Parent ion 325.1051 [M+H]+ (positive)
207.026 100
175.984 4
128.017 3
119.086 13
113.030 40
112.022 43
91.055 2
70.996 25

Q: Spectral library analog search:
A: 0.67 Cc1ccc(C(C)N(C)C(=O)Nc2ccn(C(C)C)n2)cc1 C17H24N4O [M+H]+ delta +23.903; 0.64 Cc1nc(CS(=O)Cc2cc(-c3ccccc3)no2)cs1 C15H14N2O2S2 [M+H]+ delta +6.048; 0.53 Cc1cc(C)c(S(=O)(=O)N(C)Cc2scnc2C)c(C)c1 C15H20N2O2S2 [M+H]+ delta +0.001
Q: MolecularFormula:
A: C15H20N2O2S2
Q: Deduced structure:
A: Cc1ccc(C(C)N(C)S(=O)(=O)c2sc(C)nc2C)cc1
Q: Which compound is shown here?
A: N,2,4-trimethyl-N-[1-(4-methylphenyl)ethyl]-1,3-thiazole-5-sulfonamide
Q: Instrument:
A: Bruker timsTOF Pro 2
Q: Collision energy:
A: 40 eV
Q: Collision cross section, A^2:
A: 169.9
